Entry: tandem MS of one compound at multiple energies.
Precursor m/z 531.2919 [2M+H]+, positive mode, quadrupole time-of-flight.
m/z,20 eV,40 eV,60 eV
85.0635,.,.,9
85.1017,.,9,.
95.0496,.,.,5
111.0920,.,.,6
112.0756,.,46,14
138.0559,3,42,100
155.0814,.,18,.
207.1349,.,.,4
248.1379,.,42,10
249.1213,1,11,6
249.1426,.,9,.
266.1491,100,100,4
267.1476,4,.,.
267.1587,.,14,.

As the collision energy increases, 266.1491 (C13H20N3O3+) gives way to 138.0559 (C7H8NO2+) as the dominant ion.
{"formula": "C13H19N3O3", "smiles": "CCc1nc(C(=O)NC2CCC(=O)NC2C)c(C)o1"}
